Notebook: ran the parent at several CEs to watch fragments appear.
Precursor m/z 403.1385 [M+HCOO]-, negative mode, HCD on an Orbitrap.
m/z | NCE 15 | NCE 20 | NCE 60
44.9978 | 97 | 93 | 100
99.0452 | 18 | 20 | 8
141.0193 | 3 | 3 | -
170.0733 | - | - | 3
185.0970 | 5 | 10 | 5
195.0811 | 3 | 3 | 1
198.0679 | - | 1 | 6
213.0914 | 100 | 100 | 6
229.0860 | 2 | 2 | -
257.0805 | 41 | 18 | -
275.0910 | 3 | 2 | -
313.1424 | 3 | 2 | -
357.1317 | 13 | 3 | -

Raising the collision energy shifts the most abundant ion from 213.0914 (C14H13O2-) to 44.9978 (CHO2-).
{"fragments": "357.1317 C20H21O6-, 257.0805 C15H13O4-, 213.0914 C14H13O2-, 185.0970 C13H13O-, 99.0452 C5H7O2-, 44.9978 CHO2-", "formula": "C20H22O6", "class": "Fatty Acyls / Fatty acid esters", "name": "Deoxypumilin", "smiles": "C=C1C(=O)OC2C3C(C)=CC(=O)C3=C(C)C(OC(=O)C(C)=CC)C(O)C12", "reported_from": "Blainvillea acmella"}
